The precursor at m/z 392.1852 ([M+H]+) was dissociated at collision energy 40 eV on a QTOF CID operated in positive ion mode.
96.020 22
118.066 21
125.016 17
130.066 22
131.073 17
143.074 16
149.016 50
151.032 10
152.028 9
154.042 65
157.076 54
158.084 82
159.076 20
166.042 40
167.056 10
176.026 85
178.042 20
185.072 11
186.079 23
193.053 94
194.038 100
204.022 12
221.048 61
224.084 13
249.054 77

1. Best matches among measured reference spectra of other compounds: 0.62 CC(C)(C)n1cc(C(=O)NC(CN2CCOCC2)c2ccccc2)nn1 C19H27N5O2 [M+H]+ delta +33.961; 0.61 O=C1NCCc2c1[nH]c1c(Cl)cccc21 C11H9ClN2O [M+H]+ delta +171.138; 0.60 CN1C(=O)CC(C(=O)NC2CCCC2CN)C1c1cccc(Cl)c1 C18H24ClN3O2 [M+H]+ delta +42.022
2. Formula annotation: C19H26ClN5O2
3. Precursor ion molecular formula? C19H27ClN5O2+
4. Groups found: amide; tertiary amine; benzene ring; morpholine; aryl chloride
5. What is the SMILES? CC(C)(C)n1cc(C(=O)NCC(c2ccccc2Cl)N2CCOCC2)nn1
